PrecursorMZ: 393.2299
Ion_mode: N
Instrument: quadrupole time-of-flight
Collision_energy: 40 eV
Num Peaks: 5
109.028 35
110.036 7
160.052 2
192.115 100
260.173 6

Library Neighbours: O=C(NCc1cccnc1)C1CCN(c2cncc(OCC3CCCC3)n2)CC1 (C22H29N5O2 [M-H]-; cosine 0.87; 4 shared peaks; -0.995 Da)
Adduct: [M-H]-
Candidate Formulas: C23H30N4O2 (+0.8 ppm), C15H34N6O4S (+2.4 ppm), C22H34O6 (+4.2 ppm), C16H27FN10O (+4.7 ppm); 45 CHNOPSFCl formulas within 10 ppm
Formula: C23H30N4O2
Precursor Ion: C23H29N4O2-
Groups: amide, benzene ring, piperidine
Smiles: O=C(NCc1ccccc1)C1CCN(c2cncc(OCC3CCCC3)n2)CC1
